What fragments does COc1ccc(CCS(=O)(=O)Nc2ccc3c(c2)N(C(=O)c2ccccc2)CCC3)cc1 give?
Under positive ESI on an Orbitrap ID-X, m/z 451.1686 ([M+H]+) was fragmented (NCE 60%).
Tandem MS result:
mz:79.054; int:16; ann:C6H7+,
mz:95.049; int:12; ann:C6H7O+,
mz:103.054; int:13; ann:C8H7+,
mz:105.033; int:82; ann:C7H5O+,
mz:105.069; int:58; ann:C8H9+,
mz:120.056; int:10; ann:C8H8O+,
mz:135.080; int:100; ann:C9H11O+,
mz:211.086; int:7; ann:C13H11N2O+
